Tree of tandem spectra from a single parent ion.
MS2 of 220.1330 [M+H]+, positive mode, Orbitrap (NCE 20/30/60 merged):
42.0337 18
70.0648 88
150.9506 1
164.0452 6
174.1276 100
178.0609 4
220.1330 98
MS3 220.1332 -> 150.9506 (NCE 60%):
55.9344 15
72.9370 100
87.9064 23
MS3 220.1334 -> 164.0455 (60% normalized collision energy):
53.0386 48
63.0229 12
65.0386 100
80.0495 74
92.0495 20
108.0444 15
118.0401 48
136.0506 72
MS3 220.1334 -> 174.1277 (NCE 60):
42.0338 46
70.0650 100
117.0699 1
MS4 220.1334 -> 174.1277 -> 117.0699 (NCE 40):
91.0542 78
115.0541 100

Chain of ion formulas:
C13H18NO2+ -(CH2O2)-> C12H16N+ -(C3H7N)-> C9H9+
- Which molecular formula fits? C13H17NO2
- What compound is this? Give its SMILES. CN1CCC(c2ccccc2)CC1C(=O)O
